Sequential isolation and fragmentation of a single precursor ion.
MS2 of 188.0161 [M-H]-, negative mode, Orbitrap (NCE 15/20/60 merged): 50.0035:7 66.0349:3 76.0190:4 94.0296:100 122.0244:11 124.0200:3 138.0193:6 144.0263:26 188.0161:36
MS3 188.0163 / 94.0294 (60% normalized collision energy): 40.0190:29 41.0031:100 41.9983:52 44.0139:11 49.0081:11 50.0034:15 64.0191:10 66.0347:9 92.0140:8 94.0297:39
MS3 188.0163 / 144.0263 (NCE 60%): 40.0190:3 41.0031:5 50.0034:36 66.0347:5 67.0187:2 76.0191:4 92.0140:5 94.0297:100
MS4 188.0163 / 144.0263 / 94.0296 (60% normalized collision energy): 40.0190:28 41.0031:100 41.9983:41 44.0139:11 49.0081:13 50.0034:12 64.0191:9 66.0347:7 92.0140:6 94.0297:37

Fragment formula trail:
C7H4F2NO3-, minus C2F2O2 gives C5H4NO-
C7H4F2NO3-, minus CO2 gives C6H4F2NO-, minus CF2 gives C5H4NO-
Q: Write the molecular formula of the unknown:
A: C7H5F2NO3
Q: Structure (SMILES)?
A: O=C(O)c1cccc(OC(F)F)n1
Q: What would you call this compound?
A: 6-(Difluoromethoxy)picolinic acid
